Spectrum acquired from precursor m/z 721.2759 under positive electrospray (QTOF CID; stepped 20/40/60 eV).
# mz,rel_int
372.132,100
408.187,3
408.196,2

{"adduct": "[2M+Na]+", "formula": "C20H19N3O3", "fragments": "372.132 C20H19N3NaO3+"}
